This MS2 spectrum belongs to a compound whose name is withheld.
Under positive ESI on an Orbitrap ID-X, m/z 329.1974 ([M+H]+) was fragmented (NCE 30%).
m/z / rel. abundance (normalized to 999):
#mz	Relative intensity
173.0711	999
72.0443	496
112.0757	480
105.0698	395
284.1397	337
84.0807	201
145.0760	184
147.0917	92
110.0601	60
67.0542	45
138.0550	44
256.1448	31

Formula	C18H24N4O2
Smiles	Cc1ccccc1Cc1noc(C2CCN(C(=O)N(C)C)CC2)n1
